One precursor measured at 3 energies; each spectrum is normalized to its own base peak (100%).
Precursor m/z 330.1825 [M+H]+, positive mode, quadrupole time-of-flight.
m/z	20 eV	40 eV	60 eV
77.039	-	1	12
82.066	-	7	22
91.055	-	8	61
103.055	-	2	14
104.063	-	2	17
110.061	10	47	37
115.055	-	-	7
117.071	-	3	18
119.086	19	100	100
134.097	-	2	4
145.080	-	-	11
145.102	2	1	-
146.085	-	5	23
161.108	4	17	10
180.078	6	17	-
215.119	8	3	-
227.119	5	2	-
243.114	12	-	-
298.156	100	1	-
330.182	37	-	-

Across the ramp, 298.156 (C17H20N3O2+) is the base peak at the low end and 119.086 (C9H11+) at the high end.
FRAGMENTS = 298.156 C17H20N3O2+, 243.114 C14H15N2O2+, 180.078 C8H10N3O2+, 161.108 C10H13N2+, 146.085 C9H10N2+, 119.086 C9H11+, 117.071 C9H9+, 110.061 C6H8NO+
FORMULA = C18H23N3O3
SMILES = COCCN1CC(c2nc(Cc3cc(C)ccc3C)no2)CC1=O
NAME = 4-{3-[(2,5-dimethylphenyl)methyl]-1,2,4-oxadiazol-5-yl}-1-(2-methoxyethyl)pyrrolidin-2-one
